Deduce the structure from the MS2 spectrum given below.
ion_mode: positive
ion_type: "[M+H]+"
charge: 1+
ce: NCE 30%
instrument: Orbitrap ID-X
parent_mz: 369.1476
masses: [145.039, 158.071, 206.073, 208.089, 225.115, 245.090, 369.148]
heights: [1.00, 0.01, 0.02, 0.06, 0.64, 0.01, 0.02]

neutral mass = 368.1404
precursor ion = C20H22ClN4O+
fragments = 225.115 C12H18ClN2+, 208.089 C12H15ClN+, 145.039 C8H5N2O+
formula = C20H21ClN4O
rdbe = 12
groups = amide, aniline nitrogen, benzene ring, pyridine, pyrrolidine, aryl chloride
smiles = Cc1ccc(Cl)cc1N1CCC(CNC(=O)c2c[nH]c3ncccc23)C1
